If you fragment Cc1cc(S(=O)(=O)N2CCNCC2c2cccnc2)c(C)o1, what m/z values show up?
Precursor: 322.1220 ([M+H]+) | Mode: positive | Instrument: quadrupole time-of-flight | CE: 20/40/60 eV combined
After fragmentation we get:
s (above 30% of base peak):
322.1237
m (5-30%):
80.0502, 92.0501, 94.0658, 106.0657, 107.0617, 111.0446, 119.0613, 133.0764, 159.0116, 162.1031
w (below 5%):
79.0424, 120.0694, 121.0765, 132.0692, 145.0769, 229.0647
Ion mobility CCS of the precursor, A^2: 174.8
